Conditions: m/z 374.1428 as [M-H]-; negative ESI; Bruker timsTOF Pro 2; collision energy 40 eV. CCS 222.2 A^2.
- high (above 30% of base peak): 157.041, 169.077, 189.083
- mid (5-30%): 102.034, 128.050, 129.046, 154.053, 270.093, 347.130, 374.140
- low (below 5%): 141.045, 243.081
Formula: C21H18FN5O
Smiles: Cc1cc(C)n(-c2ccc(C(=O)Nc3cnn(-c4ccccc4)c3)cc2F)n1
